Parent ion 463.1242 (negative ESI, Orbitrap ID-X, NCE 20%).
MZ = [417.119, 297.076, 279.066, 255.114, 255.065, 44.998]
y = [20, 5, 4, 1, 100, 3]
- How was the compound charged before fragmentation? [M+HCOO]-
- What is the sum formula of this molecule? C21H22O9
- State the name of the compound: Pinocembrin-7-O-D-glucoside
- Structure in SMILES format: O=C1CC(c2ccccc2)Oc2cc(OC3OC(CO)C(O)C(O)C3O)cc(O)c21
